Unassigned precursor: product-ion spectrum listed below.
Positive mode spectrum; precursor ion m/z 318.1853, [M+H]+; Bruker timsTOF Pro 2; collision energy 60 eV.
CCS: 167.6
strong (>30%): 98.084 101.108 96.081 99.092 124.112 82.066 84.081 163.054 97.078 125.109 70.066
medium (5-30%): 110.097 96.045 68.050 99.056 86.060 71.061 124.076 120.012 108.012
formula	C14H27N3O3S
smiles	CN(C)S(=O)(=O)CC(=O)N1CCCN(C2CCCC2)CC1
